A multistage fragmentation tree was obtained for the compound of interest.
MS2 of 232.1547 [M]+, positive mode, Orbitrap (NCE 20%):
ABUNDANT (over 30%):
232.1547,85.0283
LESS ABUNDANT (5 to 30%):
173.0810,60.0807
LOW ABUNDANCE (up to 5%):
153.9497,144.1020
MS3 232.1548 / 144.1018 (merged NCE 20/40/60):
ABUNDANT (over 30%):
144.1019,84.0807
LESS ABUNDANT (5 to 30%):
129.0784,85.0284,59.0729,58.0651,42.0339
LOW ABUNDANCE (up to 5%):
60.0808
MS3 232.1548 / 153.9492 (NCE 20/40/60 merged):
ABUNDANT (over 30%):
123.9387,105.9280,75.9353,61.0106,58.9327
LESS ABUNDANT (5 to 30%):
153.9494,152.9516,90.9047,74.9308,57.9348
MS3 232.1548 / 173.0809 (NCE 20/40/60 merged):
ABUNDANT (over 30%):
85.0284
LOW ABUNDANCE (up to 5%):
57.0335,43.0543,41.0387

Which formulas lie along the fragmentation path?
C11H22NO4+, minus C4H8O2 gives C7H14NO2+
C11H22NO4+, minus C3H9N gives C8H13O4+
Question: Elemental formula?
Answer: C11H22NO4+
Question: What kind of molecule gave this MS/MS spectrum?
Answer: Fatty Acyls / Fatty acid esters
Question: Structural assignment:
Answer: CC(C)C(=O)OC(CC(=O)O)C[N+](C)(C)C
Question: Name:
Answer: Isobutyryl-L-carnitine
